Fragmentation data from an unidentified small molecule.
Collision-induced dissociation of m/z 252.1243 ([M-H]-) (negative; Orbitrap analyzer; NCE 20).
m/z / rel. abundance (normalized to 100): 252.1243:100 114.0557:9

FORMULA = C13H19NO4
SMILES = O=C(NC1C2CCC(C2)C1C(=O)O)C1CCCO1
